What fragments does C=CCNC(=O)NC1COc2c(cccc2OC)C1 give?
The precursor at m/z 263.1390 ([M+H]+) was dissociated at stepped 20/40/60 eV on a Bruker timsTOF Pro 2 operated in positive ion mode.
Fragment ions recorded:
[77.039, 36.6] (C6H5+) / [91.055, 16.7] (C7H7+) / [94.042, 14.2] (C6H6O+) / [103.055, 100.0] (C8H7+) / [105.071, 12.4] (C8H9+) / [122.037, 13.7] (C7H6O2+) / [131.050, 32.0] (C9H7O+) / [135.081, 18.5] (C9H11O+) / [137.061, 73.4] (C8H9O2+) / [163.076, 98.1] (C10H11O2+) / [180.102, 36.8] (C10H14NO2+) / [263.139, 96.3] (C14H19N2O3+)
Ion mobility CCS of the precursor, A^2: 155.4
